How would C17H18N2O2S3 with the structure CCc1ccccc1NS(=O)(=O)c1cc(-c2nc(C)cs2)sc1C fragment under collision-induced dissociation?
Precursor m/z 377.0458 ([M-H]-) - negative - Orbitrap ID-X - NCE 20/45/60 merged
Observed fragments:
63.962 4 O2S-
120.081 9 C8H10N-
120.998 6 C6H3NS-
153.978 22
160.022 5
179.994 5 C8H6NS2-
191.994 18 C9H6NS2-
193.001 100 C9H7NS2-
194.009 17 C9H8NS2-
256.963 5 C9H7NO2S3-
377.046 95
